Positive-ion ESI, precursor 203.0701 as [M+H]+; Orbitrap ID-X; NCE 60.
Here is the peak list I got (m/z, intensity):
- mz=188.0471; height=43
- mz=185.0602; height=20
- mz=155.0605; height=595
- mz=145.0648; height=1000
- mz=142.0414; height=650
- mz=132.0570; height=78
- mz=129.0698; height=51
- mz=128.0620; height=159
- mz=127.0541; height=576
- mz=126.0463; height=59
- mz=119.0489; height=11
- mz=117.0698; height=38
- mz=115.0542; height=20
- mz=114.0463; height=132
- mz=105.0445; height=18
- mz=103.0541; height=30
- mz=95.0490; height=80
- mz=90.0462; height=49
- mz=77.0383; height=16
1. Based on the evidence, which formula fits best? C12H10O3
2. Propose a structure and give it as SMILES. COc1cc2ccccc2cc1C(=O)O
3. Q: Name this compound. 3-Methoxy-2-naphthoic acid
